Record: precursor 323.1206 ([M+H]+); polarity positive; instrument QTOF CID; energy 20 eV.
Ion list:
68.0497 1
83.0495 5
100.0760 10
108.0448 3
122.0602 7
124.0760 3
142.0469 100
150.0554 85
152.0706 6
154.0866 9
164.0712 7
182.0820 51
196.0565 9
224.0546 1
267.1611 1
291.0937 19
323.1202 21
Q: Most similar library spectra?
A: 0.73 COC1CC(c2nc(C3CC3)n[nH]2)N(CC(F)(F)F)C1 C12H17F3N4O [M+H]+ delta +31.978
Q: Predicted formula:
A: C16H16F2N2O3
Q: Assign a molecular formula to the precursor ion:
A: C16H17F2N2O3+
Q: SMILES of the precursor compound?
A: C#CC(COC)NC(=O)C1CC(=O)N(c2ccc(F)c(F)c2)C1
